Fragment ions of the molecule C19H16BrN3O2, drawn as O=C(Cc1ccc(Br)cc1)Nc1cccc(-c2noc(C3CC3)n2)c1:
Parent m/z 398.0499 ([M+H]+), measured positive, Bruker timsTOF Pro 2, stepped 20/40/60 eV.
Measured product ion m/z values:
ProductMz Rel. Int. Annotation
398.0493  100       C19H17BrN3O2+
330.0233  41        C15H13BrN3O+
312.0117  4         C15H11BrN3+
202.0979  20        C11H12N3O+
168.9652  39        C7H6Br+
134.0711  16        C7H8N3+
93.0570   4         C6H7N+
90.0470   4         C7H6+
89.0390   4         C7H5+
69.0338   22
